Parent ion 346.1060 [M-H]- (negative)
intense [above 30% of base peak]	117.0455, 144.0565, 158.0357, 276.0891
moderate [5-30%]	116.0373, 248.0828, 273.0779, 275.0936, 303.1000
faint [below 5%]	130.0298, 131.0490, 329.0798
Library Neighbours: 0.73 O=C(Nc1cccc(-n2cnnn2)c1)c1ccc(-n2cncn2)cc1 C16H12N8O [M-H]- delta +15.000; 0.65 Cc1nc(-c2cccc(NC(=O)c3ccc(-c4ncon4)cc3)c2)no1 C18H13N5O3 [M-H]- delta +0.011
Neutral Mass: 347.1131
Formula: C17H13N7O2
Fragments: 329.0798 C17H9N6O2-; 303.1000 C16H11N6O-; 248.0828 C15H10N3O-; 158.0357 C8H4N3O-; 144.0565 C8H6N3-; 130.0298 C8H4NO-; 117.0455 C7H5N2-; 116.0373 C7H4N2-
Neutral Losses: H3N (ammonia) to 329.0798; CHNO (isocyanic acid) to 303.1000
Groups: amide; benzene ring; pyrazole
Name: 5-[4-(4H-1,2,4-triazol-4-yl)benzamido]-1H-indazole-3-carboxamide
Smiles: NC(=O)c1n[nH]c2ccc(NC(=O)c3ccc(-n4cnnc4)cc3)cc12
Instrument: Bruker timsTOF Pro 2
Collision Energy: 40 eV
Ccs: 195.1
